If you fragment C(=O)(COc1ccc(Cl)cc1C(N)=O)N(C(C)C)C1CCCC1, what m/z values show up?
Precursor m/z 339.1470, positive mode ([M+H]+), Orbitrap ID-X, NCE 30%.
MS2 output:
> 69.0698 / 4.2 C5H9+
> 154.9897 / 3.8 C7H4ClO2+
> 184.0160 / 6.4 C8H7ClNO2+
> 185.0002 / 8.1
> 194.0005 / 11.2 C9H5ClNO2+
> 212.0111 / 100.0 C9H7ClNO3+
> 254.0581 / 18.5 C12H13ClNO3+
> 322.1204 / 7.9 C17H21ClNO3+
